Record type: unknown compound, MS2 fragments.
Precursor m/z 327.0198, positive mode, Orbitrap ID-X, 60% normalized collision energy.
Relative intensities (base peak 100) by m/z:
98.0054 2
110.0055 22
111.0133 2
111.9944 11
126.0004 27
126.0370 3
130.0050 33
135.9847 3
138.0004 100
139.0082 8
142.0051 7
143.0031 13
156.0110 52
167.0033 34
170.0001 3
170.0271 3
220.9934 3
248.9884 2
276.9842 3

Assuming [M+H]+, what neutral mass results? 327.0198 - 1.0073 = 326.0125 Da.
Of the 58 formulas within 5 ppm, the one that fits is C13H11ClN2O4S (-0.9 ppm, RDBE 9).
Observed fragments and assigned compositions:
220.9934 C10H6ClN2S+, loss of C3H6O4
170.0271 C7H8NO2S+, loss of C6H4ClNO2
156.0110 C6H6NO2S+, loss of C7H6ClNO2
142.0051 C6H5ClNO+, loss of C7H7NO3S
138.0004 C6H4NOS+, loss of C7H8ClNO3
130.0050 C5H5ClNO+, loss of C8H7NO3S
126.0004 C5H4NOS+, loss of C8H8ClNO3
111.9944 C5H3ClN+, loss of C8H9NO4S
110.0055 C5H4NS+, loss of C8H8ClNO4
Which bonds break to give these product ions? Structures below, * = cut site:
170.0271 *CC(=O)Nc1ccsc1C(*)=O
156.0110 *Nc1ccsc1C(=O)OC
142.0051 *COc1cncc(Cl)c1
138.0004 *CC(=O)Nc1ccsc1*
Structure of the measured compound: methyl 3-({[(5-chloro-3-pyridinyl)oxy]acetyl}amino)-2-thiophenecarboxylate, C13H11ClN2O4S, COC(=O)c1sccc1NC(=O)COc1cncc(Cl)c1.
